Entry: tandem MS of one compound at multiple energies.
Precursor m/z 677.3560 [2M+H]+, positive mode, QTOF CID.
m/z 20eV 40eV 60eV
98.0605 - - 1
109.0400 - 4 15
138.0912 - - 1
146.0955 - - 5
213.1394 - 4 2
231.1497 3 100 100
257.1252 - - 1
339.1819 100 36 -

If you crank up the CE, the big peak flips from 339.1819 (C19H23N4O2+) to 231.1497 (C14H19N2O+).
Elemental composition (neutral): C19H22N4O2. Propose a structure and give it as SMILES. Cc1[nH]ncc1C(=O)N1CC(CCN2CCCC2=O)c2ccccc21.
